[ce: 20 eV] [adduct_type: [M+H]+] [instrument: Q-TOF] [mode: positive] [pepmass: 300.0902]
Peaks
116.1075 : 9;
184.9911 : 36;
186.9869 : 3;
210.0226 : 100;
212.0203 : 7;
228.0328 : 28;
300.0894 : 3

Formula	C13H17NO5S
Fragments	228.0328 C9H10NO4S+; 210.0226 C9H8NO3S+; 184.9911 C7H5O4S+
Smiles	CCC1COCCN1S(=O)(=O)c1ccccc1C(=O)O
